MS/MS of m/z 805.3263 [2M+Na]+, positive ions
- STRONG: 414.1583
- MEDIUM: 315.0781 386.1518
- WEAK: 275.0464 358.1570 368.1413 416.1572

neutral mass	391.1678
formula	C18H25N5O3S
instrument	Bruker timsTOF Pro 2
collision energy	60 eV
ccs	273.0
